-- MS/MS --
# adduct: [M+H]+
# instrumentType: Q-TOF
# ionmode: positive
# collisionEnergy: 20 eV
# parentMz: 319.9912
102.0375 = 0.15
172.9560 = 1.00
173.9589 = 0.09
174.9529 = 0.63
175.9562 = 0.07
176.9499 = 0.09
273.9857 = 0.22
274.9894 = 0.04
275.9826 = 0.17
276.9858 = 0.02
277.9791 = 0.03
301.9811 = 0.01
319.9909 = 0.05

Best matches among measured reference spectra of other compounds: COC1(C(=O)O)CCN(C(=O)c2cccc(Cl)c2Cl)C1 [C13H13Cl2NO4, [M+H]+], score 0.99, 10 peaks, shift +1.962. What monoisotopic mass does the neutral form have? 318.9837. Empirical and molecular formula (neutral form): C12H11Cl2NO3S. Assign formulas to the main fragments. 273.9857 C11H10Cl2NOS+; 172.9560 C7H3Cl2O+; 102.0375 C4H8NS+. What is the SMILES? Clc1c(Cl)cccc1C(=O)NC1(C(=O)O)CCSC1.
